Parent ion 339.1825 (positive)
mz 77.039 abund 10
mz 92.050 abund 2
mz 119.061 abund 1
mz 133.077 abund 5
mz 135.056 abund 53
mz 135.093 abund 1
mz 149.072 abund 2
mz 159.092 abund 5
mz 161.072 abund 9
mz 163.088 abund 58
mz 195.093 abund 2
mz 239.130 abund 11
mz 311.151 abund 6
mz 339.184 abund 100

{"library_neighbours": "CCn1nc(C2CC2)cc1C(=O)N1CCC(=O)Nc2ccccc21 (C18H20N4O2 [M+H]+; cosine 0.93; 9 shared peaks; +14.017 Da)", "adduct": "[M+H]+", "formula": "C19H22N4O2", "diagnostic_ions": "77.039 = phenyl", "smiles": "CCn1nc(C2CC2)cc1C(=O)N1CCC(=O)N(C)c2ccccc21", "instrument": "Bruker timsTOF Pro 2", "collision_energy": "stepped 20/40/60 eV", "ccs": "180.5"}
